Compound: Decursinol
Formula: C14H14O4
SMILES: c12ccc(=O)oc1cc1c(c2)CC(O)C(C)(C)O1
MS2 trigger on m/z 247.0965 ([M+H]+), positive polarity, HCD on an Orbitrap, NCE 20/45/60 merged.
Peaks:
147.0443 (7) [C9H7O2+], 148.0519 (7) [C9H8O2+], 155.0856 (5), 158.0729 (5) [C11H10O+], 159.0068 (34), 168.9910 (19), 175.0393 (20) [C10H7O3+], 176.0471 (14) [C10H8O3+], 185.0602 (5) [C12H9O2+], 187.0017 (23), 213.0554 (15) [C13H9O3+], 214.0633 (11) [C13H10O3+], 229.0865 (32) [C14H13O3+], 247.0969 (100) [C14H15O4+]
